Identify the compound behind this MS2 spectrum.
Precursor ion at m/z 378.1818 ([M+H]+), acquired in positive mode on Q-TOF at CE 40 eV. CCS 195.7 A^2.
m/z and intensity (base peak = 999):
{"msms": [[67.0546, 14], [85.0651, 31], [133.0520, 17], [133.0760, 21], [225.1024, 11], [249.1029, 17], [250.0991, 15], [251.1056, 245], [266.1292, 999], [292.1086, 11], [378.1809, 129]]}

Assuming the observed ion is [M+H]+, M is 378.1818 - 1.0073 = 377.1745 Da.
75 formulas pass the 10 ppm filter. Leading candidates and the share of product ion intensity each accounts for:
C22H23N3O3 +1.5 ppm, 100%
C16H24N7O2P +4.3 ppm, 99%
C20H20FN7 -5.0 ppm, 100%
Candidates C22H23N3O3 and C20H20FN7 explain the spectrum equally; C22H23N3O3 is correct (+1.5 ppm, RDBE 13).
Formulas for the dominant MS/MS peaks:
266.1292 C16H16N3O+, loss of C6H8O2
85.0651 C5H9O+, loss of C17H15N3O2
Rough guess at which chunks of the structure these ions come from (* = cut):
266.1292 *Nc1cc(-c2ccccc2OC)nn1-c1ccccc1
85.0651 *C1CCOCC1
Output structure COc1ccccc1-c1cc(NC(=O)C2CCOCC2)n(-c2ccccc2)n1, formula C22H23N3O3.
